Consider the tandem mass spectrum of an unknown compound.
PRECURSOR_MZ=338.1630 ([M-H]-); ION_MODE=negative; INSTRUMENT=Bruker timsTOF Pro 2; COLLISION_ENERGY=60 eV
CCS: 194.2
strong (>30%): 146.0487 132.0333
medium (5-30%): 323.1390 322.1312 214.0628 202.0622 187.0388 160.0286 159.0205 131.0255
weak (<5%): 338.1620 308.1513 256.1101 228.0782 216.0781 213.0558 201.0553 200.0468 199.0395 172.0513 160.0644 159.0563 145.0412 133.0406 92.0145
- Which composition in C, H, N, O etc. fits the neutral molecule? C18H21N5O2
- What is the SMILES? Cn1nccc1C1CCN(C(=O)c2ccc3c(c2)[nH]c(=O)n3C)CC1
